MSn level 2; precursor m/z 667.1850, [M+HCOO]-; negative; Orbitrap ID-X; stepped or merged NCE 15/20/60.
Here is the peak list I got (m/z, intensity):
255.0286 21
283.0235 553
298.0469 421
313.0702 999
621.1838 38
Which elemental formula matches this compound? C29H34O15
Identity: Pectolinarin
Please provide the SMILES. COc1ccc(-c2cc(=O)c3c(O)c(OC)c(OC4OC(COC5OC(C)C(O)C(O)C5O)C(O)C(O)C4O)cc3o2)cc1
Which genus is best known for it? Cirsium
